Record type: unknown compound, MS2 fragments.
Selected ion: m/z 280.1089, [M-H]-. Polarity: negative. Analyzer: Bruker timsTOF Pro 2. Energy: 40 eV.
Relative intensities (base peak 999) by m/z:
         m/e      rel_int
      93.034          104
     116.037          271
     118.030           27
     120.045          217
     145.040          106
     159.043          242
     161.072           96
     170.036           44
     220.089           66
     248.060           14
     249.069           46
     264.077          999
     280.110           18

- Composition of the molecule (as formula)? C16H15N3O2
- Structure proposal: COc1ccc(CNc2nc3ccccc3c(=O)[nH]2)cc1
- Record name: 2-{[(4-methoxyphenyl)methyl]amino}-3,4-dihydroquinazolin-4-one
